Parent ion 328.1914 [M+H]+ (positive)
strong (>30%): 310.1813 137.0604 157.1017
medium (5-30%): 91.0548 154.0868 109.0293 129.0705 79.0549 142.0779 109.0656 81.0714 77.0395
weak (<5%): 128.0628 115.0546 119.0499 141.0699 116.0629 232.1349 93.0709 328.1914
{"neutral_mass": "327.1834", "candidate_formulas": "C13H25N7OS (0.0 ppm), C20H25NO3 (+2.1 ppm), C14H26N5O2P (+5.2 ppm), C13H30FN3OS2 (+8.2 ppm); 27 CHNOPSFCl formulas within 10 ppm", "formula": "C20H25NO3", "precursor_ion": "C20H26NO3+", "smiles": "C12C3CC4C5C3CC1C5C4C2(O)CNC(=O)c1occc1C(C)C", "instrument": "Bruker timsTOF Pro 2", "collision_energy": "20/40/60 eV combined", "ccs": "181.5"}
